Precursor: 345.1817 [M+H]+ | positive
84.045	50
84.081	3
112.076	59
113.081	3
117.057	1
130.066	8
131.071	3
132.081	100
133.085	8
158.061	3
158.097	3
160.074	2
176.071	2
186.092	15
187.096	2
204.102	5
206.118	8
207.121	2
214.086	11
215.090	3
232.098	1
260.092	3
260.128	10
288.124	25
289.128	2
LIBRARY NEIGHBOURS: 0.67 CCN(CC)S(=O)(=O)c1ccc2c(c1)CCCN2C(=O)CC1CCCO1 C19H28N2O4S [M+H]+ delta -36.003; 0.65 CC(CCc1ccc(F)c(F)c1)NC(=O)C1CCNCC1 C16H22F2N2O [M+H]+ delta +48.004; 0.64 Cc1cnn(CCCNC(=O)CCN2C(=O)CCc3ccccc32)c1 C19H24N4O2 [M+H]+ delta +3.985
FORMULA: C19H24N2O4
SMILES: CCOC(=O)C1CCN(C(=O)C2CC(=O)N(CC)C2)c2ccccc21
INSTRUMENT: Bruker timsTOF Pro 2
COLLISION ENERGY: 40 eV
CCS: 258.9
